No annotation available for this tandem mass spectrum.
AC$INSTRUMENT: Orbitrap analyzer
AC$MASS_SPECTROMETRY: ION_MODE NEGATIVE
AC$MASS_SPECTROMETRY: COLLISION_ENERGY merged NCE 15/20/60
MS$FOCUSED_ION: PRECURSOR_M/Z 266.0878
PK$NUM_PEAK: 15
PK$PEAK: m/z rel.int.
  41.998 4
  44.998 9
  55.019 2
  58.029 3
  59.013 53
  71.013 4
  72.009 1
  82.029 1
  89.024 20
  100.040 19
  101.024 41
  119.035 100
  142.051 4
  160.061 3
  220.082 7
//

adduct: [M+HCOO]-
neutral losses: CH2O2 (formic acid from the adduct) to 220.082
formula: C8H15NO6
smiles: CC(=O)NC1C(O)OC(CO)C(O)C1O
